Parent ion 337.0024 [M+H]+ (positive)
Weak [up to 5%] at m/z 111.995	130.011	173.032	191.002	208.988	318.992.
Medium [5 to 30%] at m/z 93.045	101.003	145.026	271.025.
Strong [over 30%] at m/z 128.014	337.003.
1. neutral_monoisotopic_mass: 335.9947
2. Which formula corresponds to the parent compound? C12H8ClF3N2O2S
3. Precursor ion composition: C12H9ClF3N2O2S+
4. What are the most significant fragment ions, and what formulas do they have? 208.988 C7H4F3O2S+; 145.026 C7H4F3+; 93.045 C5H5N2+
5. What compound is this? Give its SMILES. O=S(=O)(Nc1ncccc1Cl)c1cccc(C(F)(F)F)c1
6. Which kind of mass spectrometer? Bruker timsTOF Pro 2
7. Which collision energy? 20/40/60 eV combined
8. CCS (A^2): 166.5
